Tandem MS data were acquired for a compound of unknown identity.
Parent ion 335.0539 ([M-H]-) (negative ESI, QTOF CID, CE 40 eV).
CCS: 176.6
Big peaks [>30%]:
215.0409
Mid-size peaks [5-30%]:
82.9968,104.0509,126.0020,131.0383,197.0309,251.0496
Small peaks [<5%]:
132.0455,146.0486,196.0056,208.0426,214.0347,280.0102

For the [M-H]- case the neutral comes to 335.0539 + 1.0073 = 336.0612 Da.
Even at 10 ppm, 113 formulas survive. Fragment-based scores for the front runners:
C12H17FN2O4S2 -0.6 ppm, 98%
C10H11F3N6O2S -1.3 ppm, 98%
C13H10F2N6OS +2.1 ppm, 98%
C15H16N2O3S2 +2.8 ppm, 100%
Assigned: C15H16N2O3S2; ppm error +2.8; rings + double bonds 9.
Key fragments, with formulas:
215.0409 C12H9NOS-, loss of C3H6NO2S
131.0383 C8H5NO-, loss of C7H10NO2S2
126.0020 C5H4NOS-, loss of C10H11NO2S
104.0509 C7H6N-, loss of C8H9NO3S2
82.9968 C4H3S-, loss of C11H12N2O3S
The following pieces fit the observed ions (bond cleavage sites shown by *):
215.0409 *c1cccc(NC(=O)c2ccsc2)c1C
131.0383 *C(=O)Nc1cccc(*)c1C
126.0020 *NC(=O)c1ccsc1
104.0509 *Nc1cccc(*)c1C
These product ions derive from Cc1c(NC(=O)c2ccsc2)cccc1S(=O)(=O)NC1CC1, molecular formula C15H16N2O3S2.
